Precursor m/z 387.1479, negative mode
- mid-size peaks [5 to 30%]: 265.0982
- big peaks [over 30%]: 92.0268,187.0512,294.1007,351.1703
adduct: [M+Cl]-
formula: C21H24N2O3
neutral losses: ClH (hydrogen chloride) to 351.1703
smiles: COc1cccc(C(=O)Nc2ccc3c(c2)CCC(=O)N3CC(C)C)c1
instrument: Orbitrap ID-X, MSn scans merged into one pseudo-MS2
collision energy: NCE 15/20/40/60 merged
